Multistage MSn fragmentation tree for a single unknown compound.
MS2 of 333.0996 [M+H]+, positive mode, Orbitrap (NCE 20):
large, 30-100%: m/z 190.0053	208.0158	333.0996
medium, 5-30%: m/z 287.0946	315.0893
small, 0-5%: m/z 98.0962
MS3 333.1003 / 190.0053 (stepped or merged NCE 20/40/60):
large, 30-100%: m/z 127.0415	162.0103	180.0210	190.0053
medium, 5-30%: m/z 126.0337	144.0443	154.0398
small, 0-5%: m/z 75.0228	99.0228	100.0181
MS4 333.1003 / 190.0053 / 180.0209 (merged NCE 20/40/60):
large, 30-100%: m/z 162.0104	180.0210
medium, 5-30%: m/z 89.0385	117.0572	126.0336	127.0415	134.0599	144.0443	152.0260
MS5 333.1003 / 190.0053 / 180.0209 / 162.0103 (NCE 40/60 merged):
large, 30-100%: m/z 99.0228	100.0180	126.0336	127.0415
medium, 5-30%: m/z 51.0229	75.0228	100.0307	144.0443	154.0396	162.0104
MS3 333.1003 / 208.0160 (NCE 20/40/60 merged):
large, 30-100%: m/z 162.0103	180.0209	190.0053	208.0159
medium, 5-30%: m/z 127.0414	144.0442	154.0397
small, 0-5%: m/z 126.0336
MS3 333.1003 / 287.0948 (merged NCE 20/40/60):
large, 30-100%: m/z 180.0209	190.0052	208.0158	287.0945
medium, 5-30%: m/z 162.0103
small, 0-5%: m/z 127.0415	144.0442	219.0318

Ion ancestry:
C17H18ClN2O3+, minus C7H13NO2 gives C10H5ClNO+
C17H18ClN2O3+, minus CH2O2 gives C16H16ClN2O+
{"formula": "C17H17ClN2O3", "smiles": "CC1(C(=O)O)CCCN(C(=O)c2ccc(Cl)c3cccnc23)C1"}
